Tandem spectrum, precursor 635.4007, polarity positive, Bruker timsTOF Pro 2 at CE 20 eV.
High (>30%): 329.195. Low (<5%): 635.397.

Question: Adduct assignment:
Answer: [2M+Na]+
Question: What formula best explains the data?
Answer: C16H26N4O2
Question: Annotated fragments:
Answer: 329.195 C16H26N4NaO2+
